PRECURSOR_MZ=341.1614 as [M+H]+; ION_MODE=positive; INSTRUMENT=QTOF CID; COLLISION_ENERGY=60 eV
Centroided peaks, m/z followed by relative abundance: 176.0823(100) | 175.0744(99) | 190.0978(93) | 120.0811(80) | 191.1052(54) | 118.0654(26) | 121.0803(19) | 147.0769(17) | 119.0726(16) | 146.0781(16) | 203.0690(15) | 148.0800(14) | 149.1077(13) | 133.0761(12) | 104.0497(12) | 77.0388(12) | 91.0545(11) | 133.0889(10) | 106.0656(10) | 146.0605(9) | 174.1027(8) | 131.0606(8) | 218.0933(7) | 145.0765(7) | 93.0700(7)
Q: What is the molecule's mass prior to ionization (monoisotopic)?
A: 340.1535
Q: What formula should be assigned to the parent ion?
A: C18H21N4O3+
Q: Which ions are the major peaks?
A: 190.0978 C10H12N3O+, 176.0823 C9H10N3O+, 120.0811 C8H10N+
Q: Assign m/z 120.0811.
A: C8H10N+
Q: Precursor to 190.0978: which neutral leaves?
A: C8H9NO2
Q: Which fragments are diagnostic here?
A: 77.0388 = phenyl
Q: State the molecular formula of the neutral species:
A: C18H20N4O3
Q: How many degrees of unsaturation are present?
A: 11
Q: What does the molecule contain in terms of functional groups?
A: amide, methoxy, benzene ring, pyridine, pyrazole
Q: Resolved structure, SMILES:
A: COc1ccc(NC(=O)Cc2c(C)nc3c(c2C)c(=O)[nH]n3C)cc1
